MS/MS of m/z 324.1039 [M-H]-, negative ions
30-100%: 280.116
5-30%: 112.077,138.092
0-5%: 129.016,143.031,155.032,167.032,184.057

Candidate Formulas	C13H24ClNO4S (-0.9 ppm), C16H17F2NO4 (-4.3 ppm), C9H17ClF5N5 (+5.9 ppm), C9H19F4N3O3S (+8.8 ppm); 52 CHNOPSFCl formulas within 10 ppm
Formula	C16H17F2NO4
Fragments	280.116 C15H16F2NO2-; 138.092 C8H12NO-; 112.077 C6H10NO-
Neutral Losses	CO2 (carbon dioxide) to 280.116
Smiles	O=C(O)C1(C(=O)NC2COc3c(F)cc(F)cc3C2)CCCC1
Instrument	Bruker timsTOF Pro 2
Collision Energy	20 eV
Ccs	176.6
